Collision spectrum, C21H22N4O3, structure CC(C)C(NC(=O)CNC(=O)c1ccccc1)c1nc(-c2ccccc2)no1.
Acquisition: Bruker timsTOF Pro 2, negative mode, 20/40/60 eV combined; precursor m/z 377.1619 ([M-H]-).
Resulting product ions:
m/z, intensidade, atribuição
113.073, 44, 
140.059, 23, 
160.041, 76, C9H6NO2-
177.067, 41, C9H9N2O2-
231.114, 76, C13H15N2O2-
256.110, 57, C14H14N3O2-
274.120, 53, 
377.163, 100, C21H21N4O3-
CCS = 200.2
